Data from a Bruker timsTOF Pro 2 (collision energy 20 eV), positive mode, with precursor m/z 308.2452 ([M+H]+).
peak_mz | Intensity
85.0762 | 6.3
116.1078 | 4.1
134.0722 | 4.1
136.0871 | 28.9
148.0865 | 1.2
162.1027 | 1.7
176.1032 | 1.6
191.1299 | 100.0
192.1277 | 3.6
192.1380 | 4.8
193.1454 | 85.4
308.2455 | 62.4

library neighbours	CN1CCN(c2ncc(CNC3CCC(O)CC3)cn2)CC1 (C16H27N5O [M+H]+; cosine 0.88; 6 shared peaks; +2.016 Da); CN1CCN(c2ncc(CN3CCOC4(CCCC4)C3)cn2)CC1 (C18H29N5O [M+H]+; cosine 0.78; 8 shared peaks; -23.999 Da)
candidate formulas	C13H30FN5O2 (-1.4 ppm), C16H29N5O (+2.3 ppm), C14H34N3O2P (-3.1 ppm); 6 CHNOPSFCl formulas within 10 ppm
formula	C16H29N5O
fragments	193.1454 C10H17N4+, 191.1299 C10H15N4+, 136.0871 C7H10N3+
groups	methoxy, secondary amine, tertiary amine, piperazine, pyrimidine
smiles	COCC(NCc1cnc(N2CCN(C)CC2)nc1)C(C)C
